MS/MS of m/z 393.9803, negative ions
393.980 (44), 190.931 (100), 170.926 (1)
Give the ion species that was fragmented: [M-H]-
Enter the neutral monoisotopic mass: 394.9881
Give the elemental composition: C16H9BrF3N3O
What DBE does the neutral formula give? 12
Deduced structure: O=C(Nc1ccnn1-c1cccc(F)c1)c1c(F)cc(Br)cc1F
Instrument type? Bruker timsTOF Pro 2
Energy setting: 20 eV
Collision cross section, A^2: 175.9
